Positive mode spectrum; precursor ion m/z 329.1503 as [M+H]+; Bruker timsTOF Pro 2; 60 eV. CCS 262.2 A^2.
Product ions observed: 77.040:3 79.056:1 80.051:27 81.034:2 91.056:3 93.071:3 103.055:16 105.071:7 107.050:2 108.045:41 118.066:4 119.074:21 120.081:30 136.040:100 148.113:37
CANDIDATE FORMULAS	C11H26ClN4O3P (-0.2 ppm), C19H16N6 (-1.9 ppm), C18H20N2O4 (+2.2 ppm), C13H18F2N6O2 (-8.9 ppm); 50 CHNOPSFCl formulas within 10 ppm
FORMULA	C18H20N2O4
PRECURSOR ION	C18H21N2O4+
FRAGMENTS	148.113 C10H14N+; 136.040 C7H6NO2+; 120.081 C8H10N+; 119.074 C8H9N+; 108.045 C6H6NO+; 105.071 C8H9+; 103.055 C8H7+; 80.051 C5H6N+
DIAGNOSTIC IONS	120.081 = phenylalanine immonium, 91.056 = benzyl/tropylium, 77.040 = phenyl
GROUPS	carboxylic acid, amide, benzene ring, pyridine
SMILES	C(Cc1ccccc1)(C(=O)O)N(CC)C(=O)c1ccc(C)[nH]c1=O
NAME	2-[N-ethyl-1-(6-methyl-2-oxo-1,2-dihydropyridin-3-yl)formamido]-3-phenylpropanoic acid
